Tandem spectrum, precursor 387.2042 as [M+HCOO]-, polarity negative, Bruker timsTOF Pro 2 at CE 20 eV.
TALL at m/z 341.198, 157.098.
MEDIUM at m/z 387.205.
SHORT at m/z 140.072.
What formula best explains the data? C19H26N4O2. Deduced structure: c1cnc(CC(NC(=O)NC2(CO)CCCC2)c2ccccc2)n1C.
